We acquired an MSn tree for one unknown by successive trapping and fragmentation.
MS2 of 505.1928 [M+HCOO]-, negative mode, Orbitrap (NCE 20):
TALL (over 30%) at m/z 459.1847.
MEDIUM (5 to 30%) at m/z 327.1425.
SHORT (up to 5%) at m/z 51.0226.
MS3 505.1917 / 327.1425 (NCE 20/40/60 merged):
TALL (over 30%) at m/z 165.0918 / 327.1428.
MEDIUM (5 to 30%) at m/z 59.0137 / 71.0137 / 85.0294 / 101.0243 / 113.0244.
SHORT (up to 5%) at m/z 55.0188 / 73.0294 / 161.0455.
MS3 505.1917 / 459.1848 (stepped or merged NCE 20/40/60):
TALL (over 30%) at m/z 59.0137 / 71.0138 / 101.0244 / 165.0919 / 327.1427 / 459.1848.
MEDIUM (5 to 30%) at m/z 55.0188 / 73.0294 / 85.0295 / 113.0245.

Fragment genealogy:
C22H33O13-, minus C6H10O6 gives C16H23O7-
C22H33O13-, minus CH2O2 gives C21H31O11-
Give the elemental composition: C21H32O11. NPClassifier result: Shikimates and Phenylpropanoids; Phenylethanoids (C6-C2); Phenylethanoids. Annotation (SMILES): CC(CCc1ccc(O)cc1)OC1OC(COC2OC(CO)C(O)C2O)C(O)C(O)C1O. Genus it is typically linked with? Betula.
